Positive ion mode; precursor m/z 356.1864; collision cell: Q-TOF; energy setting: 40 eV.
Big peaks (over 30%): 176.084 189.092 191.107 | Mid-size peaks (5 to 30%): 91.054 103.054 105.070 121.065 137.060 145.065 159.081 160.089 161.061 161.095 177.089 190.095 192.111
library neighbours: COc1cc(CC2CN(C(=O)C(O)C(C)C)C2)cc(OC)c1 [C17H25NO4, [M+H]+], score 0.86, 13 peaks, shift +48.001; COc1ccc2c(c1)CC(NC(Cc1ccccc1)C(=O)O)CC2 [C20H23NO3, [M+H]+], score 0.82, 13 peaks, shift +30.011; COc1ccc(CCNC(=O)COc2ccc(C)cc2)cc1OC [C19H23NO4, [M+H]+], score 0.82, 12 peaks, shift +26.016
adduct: [M+H]+
neutral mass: 355.1784
formula: C21H25NO4
name: (2S)-1-{3-[(3,5-dimethoxyphenyl)methyl]azetidin-1-yl}-2-hydroxy-3-phenylpropan-1-one
smiles: OC(Cc1ccccc1)C(=O)N1CC(Cc2cc(OC)cc(OC)c2)C1
